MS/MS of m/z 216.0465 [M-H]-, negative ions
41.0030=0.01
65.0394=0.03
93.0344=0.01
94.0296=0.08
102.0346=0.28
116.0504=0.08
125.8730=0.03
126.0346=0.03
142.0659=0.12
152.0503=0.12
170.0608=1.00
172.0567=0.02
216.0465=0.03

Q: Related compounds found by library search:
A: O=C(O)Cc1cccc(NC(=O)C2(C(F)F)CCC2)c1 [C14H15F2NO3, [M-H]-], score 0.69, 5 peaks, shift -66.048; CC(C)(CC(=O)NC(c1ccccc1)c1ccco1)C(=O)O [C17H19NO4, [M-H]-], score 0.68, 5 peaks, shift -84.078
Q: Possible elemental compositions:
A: C12H8FNO2 (-0.6 ppm), C5H8FN7S (-3.8 ppm), C15H7NO (+4.7 ppm), C7H11F4NS (-4.9 ppm); 6 CHNOPSFCl formulas within 5 ppm
Q: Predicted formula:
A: C12H8FNO2
Q: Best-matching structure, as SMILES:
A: O=C(O)c1ccc(-c2ccncc2)c(F)c1
Q: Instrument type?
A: Orbitrap ID-X, MSn scans merged into one pseudo-MS2
Q: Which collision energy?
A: merged NCE 20/30/40/60
